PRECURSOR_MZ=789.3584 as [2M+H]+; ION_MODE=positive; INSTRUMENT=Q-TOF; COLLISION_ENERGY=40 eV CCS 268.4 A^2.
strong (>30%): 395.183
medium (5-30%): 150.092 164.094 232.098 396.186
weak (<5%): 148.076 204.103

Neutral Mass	394.1753
Precursor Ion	C40H45N12O6+
Fragments	395.183 C20H23N6O3+; 164.094 C7H10N5+; 150.092 C9H12NO+
Formula	C20H22N6O3
Rdbe	13
Groups	lactam, benzene ring
Smiles	CCNc1cnc(-c2noc(C3CC(=O)N(c4ccccc4OCC)C3)n2)cn1
